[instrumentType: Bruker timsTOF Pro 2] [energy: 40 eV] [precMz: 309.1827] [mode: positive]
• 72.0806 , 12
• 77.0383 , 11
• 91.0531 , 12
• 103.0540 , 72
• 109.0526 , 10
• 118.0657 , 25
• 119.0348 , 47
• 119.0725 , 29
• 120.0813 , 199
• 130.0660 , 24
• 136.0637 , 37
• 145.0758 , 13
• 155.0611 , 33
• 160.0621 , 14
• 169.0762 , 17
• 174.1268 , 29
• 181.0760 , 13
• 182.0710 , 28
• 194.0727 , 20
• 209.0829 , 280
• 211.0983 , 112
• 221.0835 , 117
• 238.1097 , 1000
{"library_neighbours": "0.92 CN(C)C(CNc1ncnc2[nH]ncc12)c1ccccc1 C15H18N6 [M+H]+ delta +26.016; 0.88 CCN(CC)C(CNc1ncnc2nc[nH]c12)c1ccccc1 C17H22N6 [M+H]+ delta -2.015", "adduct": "[M+H]+", "formula": "C17H20N6", "neutral_losses": "C4H9N (pyrrolidine) to 238.1097", "smiles": "c1ccc(C(CNc2ncnc3[nH]ncc23)N2CCCC2)cc1"}
